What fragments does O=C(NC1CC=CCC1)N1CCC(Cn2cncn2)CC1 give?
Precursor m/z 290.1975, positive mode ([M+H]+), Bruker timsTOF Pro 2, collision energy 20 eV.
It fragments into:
|| mz || Abundance ||
|| 290.1980 || 17 ||
|| 221.1653 || 4 ||
|| 193.1085 || 44 ||
|| 167.1296 || 100 ||
|| 98.0969 || 53 ||
Collision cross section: 170.9
